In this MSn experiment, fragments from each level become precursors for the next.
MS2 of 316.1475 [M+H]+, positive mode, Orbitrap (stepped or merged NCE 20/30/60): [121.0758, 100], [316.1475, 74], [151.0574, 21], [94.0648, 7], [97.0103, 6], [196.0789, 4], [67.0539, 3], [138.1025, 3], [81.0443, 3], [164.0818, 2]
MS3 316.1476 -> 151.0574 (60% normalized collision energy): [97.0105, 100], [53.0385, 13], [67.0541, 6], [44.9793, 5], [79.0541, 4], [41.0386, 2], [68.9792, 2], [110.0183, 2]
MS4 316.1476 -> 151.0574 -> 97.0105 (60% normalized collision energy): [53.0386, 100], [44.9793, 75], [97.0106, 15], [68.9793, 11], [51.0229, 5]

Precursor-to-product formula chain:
C17H22N3OS+ -(C8H11N3O)-> C9H11S+ -(C4H6)-> C5H5S+
1. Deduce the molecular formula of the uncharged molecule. C17H21N3OS
2. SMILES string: O=C(NC1CCn2nccc2C1)C1(c2cccs2)CCCC1
